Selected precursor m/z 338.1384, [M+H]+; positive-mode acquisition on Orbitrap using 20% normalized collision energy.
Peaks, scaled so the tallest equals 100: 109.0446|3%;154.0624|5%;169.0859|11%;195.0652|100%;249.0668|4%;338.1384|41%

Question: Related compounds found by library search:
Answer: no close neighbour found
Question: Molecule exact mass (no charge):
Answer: 337.1314
Question: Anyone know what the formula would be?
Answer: C20H19NO4
Question: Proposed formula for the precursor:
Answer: C20H20NO4+
Question: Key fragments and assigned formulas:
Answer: 195.0652 C10H11O4+; 169.0859 C9H13O3+; 154.0624 C8H10O3+
Question: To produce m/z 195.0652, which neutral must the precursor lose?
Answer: C10H9N
Question: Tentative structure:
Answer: COc1cc(C(=O)Nc2ccc3ccccc3c2)cc(OC)c1OC
